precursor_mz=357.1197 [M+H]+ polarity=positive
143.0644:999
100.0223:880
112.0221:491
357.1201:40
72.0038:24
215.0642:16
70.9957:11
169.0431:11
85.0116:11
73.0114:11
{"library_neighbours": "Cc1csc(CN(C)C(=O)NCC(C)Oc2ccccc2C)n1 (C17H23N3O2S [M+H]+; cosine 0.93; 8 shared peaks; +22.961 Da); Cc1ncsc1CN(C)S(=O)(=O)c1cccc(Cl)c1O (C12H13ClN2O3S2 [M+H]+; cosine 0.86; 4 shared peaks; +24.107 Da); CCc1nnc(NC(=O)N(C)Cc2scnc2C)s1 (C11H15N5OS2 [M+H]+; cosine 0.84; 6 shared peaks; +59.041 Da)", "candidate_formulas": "C17H22ClFN2OS (-0.3 ppm), C15H18F2N4O2S (+1.6 ppm), C11H17N8O4P (+3.9 ppm), C12H20Cl2F2N6 (+8.3 ppm); 105 CHNOPSFCl formulas within 10 ppm", "formula": "C15H18F2N4O2S", "smiles": "Cc1csc(CN(C)C(=O)NCc2ccnc(OCC(F)F)c2)n1", "name": "1-{[2-(2,2-difluoroethoxy)pyridin-4-yl]methyl}-3-methyl-3-[(4-methyl-1,3-thiazol-2-yl)methyl]urea", "instrument": "Bruker timsTOF Pro 2", "collision_energy": "20/40/60 eV combined", "ccs": "174.8"}
